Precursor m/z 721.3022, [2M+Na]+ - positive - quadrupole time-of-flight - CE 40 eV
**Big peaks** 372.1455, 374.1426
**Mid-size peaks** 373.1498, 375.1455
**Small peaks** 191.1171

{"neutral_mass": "349.1557", "formula": "C18H24ClN3O2", "smiles": "CC(NC(=O)N1CCC(C(=O)N2CCCC2)C1)c1ccc(Cl)cc1"}
